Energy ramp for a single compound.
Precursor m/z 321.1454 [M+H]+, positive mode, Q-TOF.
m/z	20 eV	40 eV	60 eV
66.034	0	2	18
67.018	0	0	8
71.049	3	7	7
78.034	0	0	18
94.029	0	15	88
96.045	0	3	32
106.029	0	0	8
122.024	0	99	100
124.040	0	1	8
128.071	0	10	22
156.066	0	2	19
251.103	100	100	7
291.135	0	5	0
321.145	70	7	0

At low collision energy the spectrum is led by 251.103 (C12H15N2O4+); at high energy, 122.024 (C6H4NO2+) takes over.
1. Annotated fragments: 251.103 C12H15N2O4+, 156.066 C7H10NO3+, 128.071 C6H10NO2+, 122.024 C6H4NO2+, 96.045 C5H6NO+, 94.029 C5H4NO+, 78.034 C5H4N+, 66.034 C4H4N+
2. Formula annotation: C16H20N2O5
3. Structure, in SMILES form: O=C(c1ccnc(OC2CCOC2)c1)N1CC2COCC(C1)O2
4. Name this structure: 7-[2-(oxolan-3-yloxy)pyridine-4-carbonyl]-3,9-dioxa-7-azabicyclo[3.3.1]nonane
